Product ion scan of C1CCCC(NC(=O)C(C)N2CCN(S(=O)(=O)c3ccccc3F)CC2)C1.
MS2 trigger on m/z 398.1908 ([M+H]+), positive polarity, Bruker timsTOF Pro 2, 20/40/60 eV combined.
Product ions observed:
70.065 4
84.069 3
84.081 4
97.077 11
111.093 6
112.100 6
113.108 2
271.092 100
273.088 6
398.192 55
